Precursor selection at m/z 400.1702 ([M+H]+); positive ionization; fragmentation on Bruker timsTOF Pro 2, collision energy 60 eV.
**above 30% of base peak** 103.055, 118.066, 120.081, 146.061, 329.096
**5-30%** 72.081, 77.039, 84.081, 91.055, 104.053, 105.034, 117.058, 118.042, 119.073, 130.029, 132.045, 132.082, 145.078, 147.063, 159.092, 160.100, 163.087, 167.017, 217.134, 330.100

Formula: C21H25N3O3S
Fragments: 329.096 C17H17N2O3S+, 146.061 C9H8NO+, 103.055 C8H7+
Groups: amide, sulfone, tertiary amine, aniline nitrogen, benzene ring, piperazine
Smiles: CCN1CCN(c2ccc(C(=O)NC3CS(=O)(=O)c4ccccc43)cc2)CC1
